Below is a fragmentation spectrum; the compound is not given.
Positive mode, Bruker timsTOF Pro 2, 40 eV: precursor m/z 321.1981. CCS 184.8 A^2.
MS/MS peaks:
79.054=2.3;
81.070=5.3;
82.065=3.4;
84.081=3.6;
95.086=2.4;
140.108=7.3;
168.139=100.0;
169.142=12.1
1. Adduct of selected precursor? [M+H]+
2. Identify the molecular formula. C18H25FN2O2
3. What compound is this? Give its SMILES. O=C(CN1CCC(C2CCOCC2)C1)NCc1ccccc1F
